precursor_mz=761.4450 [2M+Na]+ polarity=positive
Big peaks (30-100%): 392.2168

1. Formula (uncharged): C19H27N7O
2. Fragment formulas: 392.2168 C19H27N7NaO+
3. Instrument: Bruker timsTOF Pro 2
4. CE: 60 eV
5. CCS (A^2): 270.0
